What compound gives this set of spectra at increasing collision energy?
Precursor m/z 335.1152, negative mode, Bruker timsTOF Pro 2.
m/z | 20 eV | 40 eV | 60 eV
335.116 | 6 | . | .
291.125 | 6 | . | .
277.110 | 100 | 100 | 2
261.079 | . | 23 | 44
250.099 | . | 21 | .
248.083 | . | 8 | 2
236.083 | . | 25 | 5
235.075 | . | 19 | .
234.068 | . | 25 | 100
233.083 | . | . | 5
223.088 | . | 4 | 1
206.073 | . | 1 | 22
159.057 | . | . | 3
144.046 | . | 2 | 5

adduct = [M-H]-
fragments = 277.110 C16H13N4O-, 261.079 C15H9N4O-
formula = C18H16N4O3
smiles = Cn1cc(-c2ccnc(C=Cc3cccc(OCC(=O)O)c3)n2)cn1
